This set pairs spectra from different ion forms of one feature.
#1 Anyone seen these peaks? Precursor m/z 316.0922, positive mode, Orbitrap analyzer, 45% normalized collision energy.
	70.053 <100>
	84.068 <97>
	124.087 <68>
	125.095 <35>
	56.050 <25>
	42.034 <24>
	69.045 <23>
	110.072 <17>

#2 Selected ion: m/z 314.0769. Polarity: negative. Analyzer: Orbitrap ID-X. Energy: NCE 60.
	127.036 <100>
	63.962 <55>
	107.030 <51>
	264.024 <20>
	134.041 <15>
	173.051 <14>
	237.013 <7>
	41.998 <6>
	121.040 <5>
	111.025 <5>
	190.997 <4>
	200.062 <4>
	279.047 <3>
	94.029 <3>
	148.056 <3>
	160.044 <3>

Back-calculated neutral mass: 315.0849 from 316.0922 as [M+H]+; 315.0842 from 314.0769 as [M-H]-.
FORMULA	C13H15F2N3O2S
FRAGMENTS	from the [M-H]- precursor, 279.047 C12H10FN3O2S-; 264.024 C11H7FN3O2S-; 127.036 C7H5F2-; 107.030 C7H4F-; 63.962 O2S-
SMILES	CCc1nn(C)cc1NS(=O)(=O)c1cc(C)c(F)cc1F
NAME	N-(3-ethyl-1-methyl-1H-pyrazol-4-yl)-2,4-difluoro-5-methylbenzene-1-sulfonamide
